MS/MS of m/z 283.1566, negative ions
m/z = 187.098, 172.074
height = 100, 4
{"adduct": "[M-H]-", "candidate_formulas": "C8H22ClFN8 (-0.4 ppm), C16H20N4O (+0.6 ppm), C16H28S2 (+2.2 ppm), C8H24N6O3S (+2.9 ppm); 6 CHNOPSFCl formulas within 5 ppm", "formula": "C16H20N4O", "fragments": "187.098 C10H11N4-", "smiles": "CCc1nc(-c2ccccc2NC(=O)C2CCCC2)n[nH]1", "instrument": "Orbitrap ID-X", "collision_energy": "NCE 45%"}
